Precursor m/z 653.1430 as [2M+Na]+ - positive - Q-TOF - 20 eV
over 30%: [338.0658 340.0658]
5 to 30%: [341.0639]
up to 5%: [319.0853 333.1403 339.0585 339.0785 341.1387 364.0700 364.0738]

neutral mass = 315.0775
formula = C16H14ClN3O2
precursor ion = C32H28Cl2N6NaO4+
